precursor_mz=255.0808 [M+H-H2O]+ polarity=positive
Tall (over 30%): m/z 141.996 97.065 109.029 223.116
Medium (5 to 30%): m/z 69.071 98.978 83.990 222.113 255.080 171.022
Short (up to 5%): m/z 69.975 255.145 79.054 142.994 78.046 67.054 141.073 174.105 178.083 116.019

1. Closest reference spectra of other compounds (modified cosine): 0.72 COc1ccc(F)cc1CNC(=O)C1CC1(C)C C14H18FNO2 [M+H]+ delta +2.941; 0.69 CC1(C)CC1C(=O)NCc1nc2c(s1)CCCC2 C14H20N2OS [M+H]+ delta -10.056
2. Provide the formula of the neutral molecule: C11H16N2O4S
3. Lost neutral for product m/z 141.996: C6H11NO
4. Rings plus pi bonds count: 5
5. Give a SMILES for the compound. CCCC(CNC(=O)c1cc(OC)ns1)C(=O)O
6. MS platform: Bruker timsTOF Pro 2
7. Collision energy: 20/40/60 eV combined
8. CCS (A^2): 156.9
